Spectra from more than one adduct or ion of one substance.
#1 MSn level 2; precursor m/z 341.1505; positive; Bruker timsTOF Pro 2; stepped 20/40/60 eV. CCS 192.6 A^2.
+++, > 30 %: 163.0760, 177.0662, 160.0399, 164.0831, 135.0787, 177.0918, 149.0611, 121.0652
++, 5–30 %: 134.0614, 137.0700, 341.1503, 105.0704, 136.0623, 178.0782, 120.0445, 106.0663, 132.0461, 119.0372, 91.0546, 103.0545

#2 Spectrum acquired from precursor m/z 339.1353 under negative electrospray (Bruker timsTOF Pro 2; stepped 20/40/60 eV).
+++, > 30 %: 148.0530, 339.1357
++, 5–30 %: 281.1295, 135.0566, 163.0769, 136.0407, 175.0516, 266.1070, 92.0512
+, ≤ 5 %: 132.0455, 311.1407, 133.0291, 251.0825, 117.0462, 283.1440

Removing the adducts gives 340.1432 from 341.1505 as [M+H]+; 340.1426 from 339.1353 as [M-H]-.
Formula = C19H20N2O4
Fragments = from the [M-H]- precursor, 281.1295 C17H17N2O2-; 175.0516 C9H7N2O2-; 163.0769 C10H11O2-; 148.0530 C9H8O2-; 135.0566 C7H7N2O-
Smiles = C=CCc1cc(OC)ccc1OCC(=O)Nc1ccc(C(N)=O)cc1
